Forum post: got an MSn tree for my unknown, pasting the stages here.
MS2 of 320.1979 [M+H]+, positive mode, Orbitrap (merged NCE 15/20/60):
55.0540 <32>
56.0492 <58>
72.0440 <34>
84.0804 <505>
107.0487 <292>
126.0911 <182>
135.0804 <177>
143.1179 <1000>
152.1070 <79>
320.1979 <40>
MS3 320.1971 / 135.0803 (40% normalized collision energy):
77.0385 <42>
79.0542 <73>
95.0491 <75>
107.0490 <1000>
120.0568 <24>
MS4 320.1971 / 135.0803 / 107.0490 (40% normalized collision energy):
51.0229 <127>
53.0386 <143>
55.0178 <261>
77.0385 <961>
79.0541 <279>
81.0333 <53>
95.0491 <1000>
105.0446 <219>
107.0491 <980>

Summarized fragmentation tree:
C17H26N3O3+, minus C8H15N3O2 gives C9H11O+, minus C2H4 gives C7H7O+
1. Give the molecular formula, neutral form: C17H25N3O3
2. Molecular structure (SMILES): C(C)(Cc1ccc(O)cc1)NC(=O)NC1CCN(C(C)=O)CC1
